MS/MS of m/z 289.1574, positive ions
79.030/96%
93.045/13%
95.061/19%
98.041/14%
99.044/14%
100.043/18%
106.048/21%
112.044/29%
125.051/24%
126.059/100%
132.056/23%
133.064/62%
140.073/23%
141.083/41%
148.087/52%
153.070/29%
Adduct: [M+H]+
Formula: C14H17FN6
Groups: piperazine, pyrimidine, aryl fluoride
Smiles: CCc1ncnc(N2CCN(c3cnccn3)CC2)c1F
Name: 4-ethyl-5-fluoro-6-[4-(pyrazin-2-yl)piperazin-1-yl]pyrimidine
Instrument: Bruker timsTOF Pro 2
Collision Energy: 60 eV
Ccs: 168.8
